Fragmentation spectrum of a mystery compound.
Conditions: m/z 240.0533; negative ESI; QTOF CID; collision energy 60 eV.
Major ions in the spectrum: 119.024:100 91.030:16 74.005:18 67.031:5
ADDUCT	[M-H]-
NEUTRAL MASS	241.0600
FORMULA	C11H7N5O2
RDBE	11
SMILES	Oc1ncccc1-c1nc(-c2cnccn2)no1
